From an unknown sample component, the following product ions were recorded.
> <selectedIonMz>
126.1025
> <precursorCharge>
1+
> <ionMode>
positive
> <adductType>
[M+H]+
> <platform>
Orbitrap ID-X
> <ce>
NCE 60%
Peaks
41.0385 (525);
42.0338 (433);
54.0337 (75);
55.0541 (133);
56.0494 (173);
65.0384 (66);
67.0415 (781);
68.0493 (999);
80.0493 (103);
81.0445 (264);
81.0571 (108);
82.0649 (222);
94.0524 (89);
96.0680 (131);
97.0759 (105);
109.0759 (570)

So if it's [M+H]+, the molecule itself is 126.1025 - 1.0073 = 125.0952 Da.
Only C6H11N3 fits within 5 ppm (-0.6 ppm, RDBE 3).
Breaking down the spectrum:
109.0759 C6H9N2+, loss of ammonia (H3N)
97.0759 C5H9N2+, loss of CH3N
96.0680 C5H8N2+, loss of CH4N
94.0524 C5H6N2+, loss of CH6N
81.0445 C4H5N2+, loss of C2H7N
80.0493 C5H6N+, loss of CH6N2
42.0338 C2H4N+, loss of C4H8N2
Matched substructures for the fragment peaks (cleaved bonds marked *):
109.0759 *CCc1cn(C)cn1
97.0759 *Cc1cn(C)cn1
96.0680 *Cc1cn(C)cn1
94.0524 *Cc1cn(C)cn1
Metabolite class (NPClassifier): Alkaloids; Histidine alkaloids
Pretty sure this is 1-Methylhistamine, C6H11N3, SMILES Cn1cnc(CCN)c1.
